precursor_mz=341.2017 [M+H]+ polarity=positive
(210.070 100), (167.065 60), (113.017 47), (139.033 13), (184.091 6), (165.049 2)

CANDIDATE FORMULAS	C13H29FN4O3S (0.0 ppm), C14H22F2N8 (+2.6 ppm), C16H28N4O2S (+3.3 ppm), C15H32O6S (+7.2 ppm); 32 CHNOPSFCl formulas within 10 ppm
FORMULA	C16H28N4O2S
SMILES	COC(CNC(=O)NC1CCN(c2nccs2)CC1)C(C)(C)C
NAME	3-(2-methoxy-3,3-dimethylbutyl)-1-[1-(1,3-thiazol-2-yl)piperidin-4-yl]urea
INSTRUMENT	Bruker timsTOF Pro 2
COLLISION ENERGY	40 eV
CCS	184.2
